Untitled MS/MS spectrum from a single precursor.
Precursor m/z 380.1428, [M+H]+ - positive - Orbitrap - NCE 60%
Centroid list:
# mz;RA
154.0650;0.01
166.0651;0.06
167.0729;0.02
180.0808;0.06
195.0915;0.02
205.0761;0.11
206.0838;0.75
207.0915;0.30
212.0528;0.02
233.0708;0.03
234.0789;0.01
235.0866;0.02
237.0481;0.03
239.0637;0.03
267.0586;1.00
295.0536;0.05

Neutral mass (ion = [M+H]+): 380.1428 - 1.0073 = 379.1355 Da.
Candidate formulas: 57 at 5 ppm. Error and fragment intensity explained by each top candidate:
C12H23FN7O2PS -0.1 ppm, 97%
C21H21N3O2S +0.2 ppm, 100%
C11H19F2N9O2S +1.3 ppm, 99%
The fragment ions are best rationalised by C21H21N3O2S (delta +0.2 ppm, RDBE 13).
Fragment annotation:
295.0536 C16H11N2O2S+, loss of C5H11N
267.0586 C15H11N2OS+, loss of C6H11NO
239.0637 C14H11N2S+, loss of C7H11NO2
237.0481 C14H9N2S+, loss of C7H13NO2
205.0761 C14H9N2+, loss of C7H13NO2S
Note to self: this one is O=C(CSc1nccn(-c2cccc3ccccc23)c1=O)NC1CCCC1, C21H21N3O2S.
